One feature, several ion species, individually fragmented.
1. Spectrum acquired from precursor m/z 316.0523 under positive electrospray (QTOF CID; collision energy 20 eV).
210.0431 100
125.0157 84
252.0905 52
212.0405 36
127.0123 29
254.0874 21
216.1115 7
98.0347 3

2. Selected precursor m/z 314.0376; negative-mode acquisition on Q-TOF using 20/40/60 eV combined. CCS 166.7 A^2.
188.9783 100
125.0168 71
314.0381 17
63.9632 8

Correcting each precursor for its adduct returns 315.0450 from 316.0523 as [M+H]+, 315.0449 from 314.0376 as [M-H]-.
FORMULA	C12H14ClN3O3S
FRAGMENTS	from the [M-H]- precursor, 188.9783 C7H6ClO2S-; 125.0168 C7H6Cl-; 63.9632 O2S-
NAME	5-[(4-chlorophenyl)methanesulfonyl]-4-propyl-4H-1,2,4-triazol-3-ol
SMILES	C(CC)n1c(O)nnc1S(=O)(=O)Cc1ccc(Cl)cc1
